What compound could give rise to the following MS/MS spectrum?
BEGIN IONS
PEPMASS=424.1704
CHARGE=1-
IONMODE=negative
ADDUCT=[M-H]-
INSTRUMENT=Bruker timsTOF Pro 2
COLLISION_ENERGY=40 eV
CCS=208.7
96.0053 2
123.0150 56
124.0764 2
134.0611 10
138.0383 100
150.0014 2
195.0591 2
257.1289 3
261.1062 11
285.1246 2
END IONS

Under [M-H]-, neutral M equals 424.1704 + 1.0073 = 425.1777 Da.
Formula: C23H27N3O3S, +0.9 ppm, RDBE 12 (one of 136 candidates at 10 ppm).
Assign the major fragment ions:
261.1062 C14H17N2OS-, loss of C9H9NO2
138.0383 C7H8NS-, loss of C16H18N2O3
134.0611 C8H8NO-, loss of C15H18N2O2S
123.0150 C6H5NS-, loss of C17H21N2O3
Product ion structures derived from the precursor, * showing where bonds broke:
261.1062 *C1CCCCN1CC(=O)Nc1cccc(SC)c1
138.0383 *Nc1cccc(SC)c1
134.0611 *Nc1ccc2c(c1)CCO2
123.0150 *Nc1cccc(S*)c1
Record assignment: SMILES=CSc1cccc(NC(=O)CN2CCCCC2C(=O)Nc2ccc3c(c2)CCO3)c1; formula=C23H27N3O3S
